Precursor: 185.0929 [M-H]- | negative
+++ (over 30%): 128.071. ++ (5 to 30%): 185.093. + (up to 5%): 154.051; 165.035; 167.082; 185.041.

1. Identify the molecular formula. C8H14N2O3
2. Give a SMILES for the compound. CNC(=O)NC1(C(=O)O)CCCC1
3. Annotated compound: 1-[(methylcarbamoyl)amino]cyclopentane-1-carboxylic acid
4. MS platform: Orbitrap ID-X
5. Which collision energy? NCE 15%
